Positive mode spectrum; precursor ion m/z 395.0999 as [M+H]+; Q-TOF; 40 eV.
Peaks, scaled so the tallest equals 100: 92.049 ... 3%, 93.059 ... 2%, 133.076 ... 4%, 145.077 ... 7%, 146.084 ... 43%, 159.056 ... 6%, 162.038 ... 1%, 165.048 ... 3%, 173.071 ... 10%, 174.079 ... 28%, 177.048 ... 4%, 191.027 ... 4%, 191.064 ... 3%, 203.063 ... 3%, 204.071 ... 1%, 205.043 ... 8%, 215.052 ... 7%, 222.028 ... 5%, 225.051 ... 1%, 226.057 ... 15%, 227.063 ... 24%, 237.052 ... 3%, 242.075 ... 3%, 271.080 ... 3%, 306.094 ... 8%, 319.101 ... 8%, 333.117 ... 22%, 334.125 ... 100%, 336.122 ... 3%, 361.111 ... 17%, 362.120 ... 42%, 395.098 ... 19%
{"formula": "C20H18N4OS2", "smiles": "Cc1ccc2nc(CSc3ncnc4sc5c(c34)CCCC5)cc(=O)n2c1"}
